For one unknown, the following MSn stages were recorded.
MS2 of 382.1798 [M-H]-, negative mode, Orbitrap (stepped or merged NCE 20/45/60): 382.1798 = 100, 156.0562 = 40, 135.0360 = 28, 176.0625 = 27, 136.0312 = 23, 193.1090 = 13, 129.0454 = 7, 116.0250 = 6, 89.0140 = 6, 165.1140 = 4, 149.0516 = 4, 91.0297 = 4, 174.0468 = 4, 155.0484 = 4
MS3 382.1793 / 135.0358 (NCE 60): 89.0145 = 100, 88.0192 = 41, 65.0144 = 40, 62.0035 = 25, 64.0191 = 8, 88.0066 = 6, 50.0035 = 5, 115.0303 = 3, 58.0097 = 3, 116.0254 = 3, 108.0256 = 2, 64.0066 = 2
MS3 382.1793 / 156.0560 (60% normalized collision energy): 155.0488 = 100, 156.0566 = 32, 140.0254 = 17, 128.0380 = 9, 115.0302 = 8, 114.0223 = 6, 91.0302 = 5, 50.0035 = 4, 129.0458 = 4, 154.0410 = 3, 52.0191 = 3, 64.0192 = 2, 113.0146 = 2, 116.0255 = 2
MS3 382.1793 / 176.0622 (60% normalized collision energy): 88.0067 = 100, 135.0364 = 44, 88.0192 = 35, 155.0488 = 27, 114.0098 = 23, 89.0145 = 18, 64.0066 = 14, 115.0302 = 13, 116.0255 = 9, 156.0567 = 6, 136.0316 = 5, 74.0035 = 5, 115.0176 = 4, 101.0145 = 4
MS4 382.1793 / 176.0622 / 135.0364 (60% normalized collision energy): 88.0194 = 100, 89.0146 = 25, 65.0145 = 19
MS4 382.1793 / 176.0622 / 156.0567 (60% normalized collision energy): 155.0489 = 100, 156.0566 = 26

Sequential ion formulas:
C19H21FN7O-, minus C12H17N5O gives C7H4FN2-
C19H21FN7O-, minus C10H15FN4O gives C9H6N3-
C19H21FN7O-, minus C10H14N4O gives C9H7FN3-, minus C2H3N gives C7H4FN2-
C19H21FN7O-, minus C10H14N4O gives C9H7FN3-, minus FH gives C9H6N3-
Formula	C19H22FN7O
Smiles	Cc1nc(C(=O)N(C)C)nc(N2CCC(Nc3ncc(C#N)cc3F)C2)c1C
